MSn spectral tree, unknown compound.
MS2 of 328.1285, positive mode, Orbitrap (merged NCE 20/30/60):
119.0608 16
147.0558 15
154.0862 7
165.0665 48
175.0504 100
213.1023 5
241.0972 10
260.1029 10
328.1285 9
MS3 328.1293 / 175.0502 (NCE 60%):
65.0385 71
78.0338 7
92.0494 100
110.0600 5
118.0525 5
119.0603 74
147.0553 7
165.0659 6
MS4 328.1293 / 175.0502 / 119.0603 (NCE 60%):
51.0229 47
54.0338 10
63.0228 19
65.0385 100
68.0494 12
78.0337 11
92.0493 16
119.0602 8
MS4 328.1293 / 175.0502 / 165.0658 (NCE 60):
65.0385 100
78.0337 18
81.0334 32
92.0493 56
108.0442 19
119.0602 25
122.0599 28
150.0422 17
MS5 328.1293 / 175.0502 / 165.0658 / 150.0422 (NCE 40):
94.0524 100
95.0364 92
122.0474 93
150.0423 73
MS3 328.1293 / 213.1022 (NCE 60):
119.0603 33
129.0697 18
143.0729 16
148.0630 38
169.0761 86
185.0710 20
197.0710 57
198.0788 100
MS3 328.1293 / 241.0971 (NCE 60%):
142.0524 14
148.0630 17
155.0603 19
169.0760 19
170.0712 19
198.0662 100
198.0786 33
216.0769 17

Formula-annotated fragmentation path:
C17H18N3O4+, minus C8H11NO2 gives C9H7N2O2+, minus C2O2 gives C7H7N2+
Which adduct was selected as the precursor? [M+H]+. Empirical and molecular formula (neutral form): C17H17N3O4. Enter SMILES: Cn1c(=O)[nH]c2ccc(C(=O)N3CCOC(c4ccco4)C3)cc21. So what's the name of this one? 6-[2-(furan-2-yl)morpholine-4-carbonyl]-1-methyl-2,3-dihydro-1H-1,3-benzodiazol-2-one.
